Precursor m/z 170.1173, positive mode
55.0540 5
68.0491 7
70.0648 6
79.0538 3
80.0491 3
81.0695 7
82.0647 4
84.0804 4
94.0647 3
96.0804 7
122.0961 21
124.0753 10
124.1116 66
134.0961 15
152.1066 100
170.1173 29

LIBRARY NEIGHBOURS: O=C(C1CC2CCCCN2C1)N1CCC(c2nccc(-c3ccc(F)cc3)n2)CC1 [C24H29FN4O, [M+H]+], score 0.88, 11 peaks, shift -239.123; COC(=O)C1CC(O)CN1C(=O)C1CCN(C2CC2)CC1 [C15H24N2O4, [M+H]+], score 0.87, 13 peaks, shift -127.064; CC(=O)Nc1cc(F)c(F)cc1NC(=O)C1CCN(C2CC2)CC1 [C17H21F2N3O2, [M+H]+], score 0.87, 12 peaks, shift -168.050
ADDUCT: [M+H]+
CANDIDATE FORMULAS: C9H15NO2 (-1.5 ppm)
FORMULA: C9H15NO2
NEUTRAL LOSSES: H2O (water) to 152.1066, H4O2 (two waters) to 134.0961, CH2O2 (formic acid (or H2O + CO)) to 124.1116
DIAGNOSTIC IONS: 84.0804 = tetrahydropyridinium (piperidine type), 70.0648 = pyrrolinium (proline/pyrrolidine immonium)
SMILES: O=C(O)C1CC2CCCCN2C1
INSTRUMENT: Orbitrap ID-X
COLLISION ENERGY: NCE 45%
